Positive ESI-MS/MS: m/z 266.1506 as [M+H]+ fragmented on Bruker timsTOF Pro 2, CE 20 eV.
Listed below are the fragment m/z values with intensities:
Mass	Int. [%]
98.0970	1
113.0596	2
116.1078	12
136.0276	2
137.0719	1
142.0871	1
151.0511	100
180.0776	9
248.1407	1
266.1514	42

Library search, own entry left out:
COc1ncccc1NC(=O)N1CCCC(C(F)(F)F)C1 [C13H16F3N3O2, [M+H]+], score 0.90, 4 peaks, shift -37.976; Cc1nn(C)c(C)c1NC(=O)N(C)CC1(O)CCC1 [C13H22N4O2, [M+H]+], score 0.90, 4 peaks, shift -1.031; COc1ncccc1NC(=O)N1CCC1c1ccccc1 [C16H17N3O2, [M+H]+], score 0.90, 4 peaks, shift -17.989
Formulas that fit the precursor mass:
C10H20FN3O4 (-1.7 ppm), C13H19N3O3 (+2.6 ppm), C11H21F2N3S (+3.4 ppm), C11H24NO4P (-3.7 ppm); 10 CHNOPSFCl formulas within 10 ppm
Top-ranked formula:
C13H19N3O3
Please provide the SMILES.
OC(C)(C)C1CN(C(=O)Nc2cccnc2OC)C1
